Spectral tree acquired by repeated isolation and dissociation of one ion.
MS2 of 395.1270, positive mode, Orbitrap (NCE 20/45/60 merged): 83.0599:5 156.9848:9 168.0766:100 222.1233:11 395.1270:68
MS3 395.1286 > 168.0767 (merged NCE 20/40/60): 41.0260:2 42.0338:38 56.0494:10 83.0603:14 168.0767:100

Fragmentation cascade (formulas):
C18H21ClFN4O3+ -(C11H11ClFNO)-> C7H10N3O2+
Question: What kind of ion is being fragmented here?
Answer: [M+H]+
Question: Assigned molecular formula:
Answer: C18H20ClFN4O3
Question: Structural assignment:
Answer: Cn1cc(N2CCC(NC(=O)c3cc(F)cc(Cl)c3)CC2)c(=O)n(C)c1=O
